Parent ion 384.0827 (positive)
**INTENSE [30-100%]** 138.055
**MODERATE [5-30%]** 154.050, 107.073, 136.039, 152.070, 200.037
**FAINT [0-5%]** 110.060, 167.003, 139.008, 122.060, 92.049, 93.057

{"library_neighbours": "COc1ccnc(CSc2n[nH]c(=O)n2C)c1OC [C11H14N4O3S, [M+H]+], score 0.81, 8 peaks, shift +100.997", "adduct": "[M+H]+", "formula": "C16H15F2N3O4S", "class": "Sulfinylbenzimidazoles", "smiles": "c12cc(OC(F)F)ccc1nc([S+]([O-])Cc1nccc(OC)c1OC)[nH]2", "name": "pantoprazole", "instrument": "Orbitrap ID-X", "collision_energy": "NCE 60"}
